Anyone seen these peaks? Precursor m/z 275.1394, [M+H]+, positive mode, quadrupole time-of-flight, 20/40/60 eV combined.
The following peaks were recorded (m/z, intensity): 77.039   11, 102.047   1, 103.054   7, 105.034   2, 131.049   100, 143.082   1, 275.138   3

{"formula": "C15H18N2O3", "smiles": "O=C(O)CN1CCN(Cc2cc3ccccc3o2)CC1"}
